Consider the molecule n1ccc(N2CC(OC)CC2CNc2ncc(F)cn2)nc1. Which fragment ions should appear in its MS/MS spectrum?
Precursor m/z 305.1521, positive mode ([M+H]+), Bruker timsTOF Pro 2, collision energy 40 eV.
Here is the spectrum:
82.065 [16] = C5H8N+,
108.056 [15] = C5H6N3+,
120.056 [72] = C6H6N3+,
126.047 [15] = C5H5FN3+,
137.058 [17],
152.063 [26] = C7H7FN3+,
152.082 [20] = C7H10N3O+,
160.088 [100],
178.078 [49] = C9H9FN3+,
192.113 [87] = C10H14N3O+
CCS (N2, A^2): 169.1
